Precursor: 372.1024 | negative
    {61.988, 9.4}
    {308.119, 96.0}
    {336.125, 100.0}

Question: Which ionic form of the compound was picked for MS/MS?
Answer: [M+Cl]-
Question: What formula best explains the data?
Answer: C21H15N5
Question: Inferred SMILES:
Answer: c1ccc(-c2ccc(-n3nnnc3-c3c[nH]c4ccccc34)cc2)cc1
Question: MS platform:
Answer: Orbitrap ID-X
Question: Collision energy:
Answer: NCE 20%
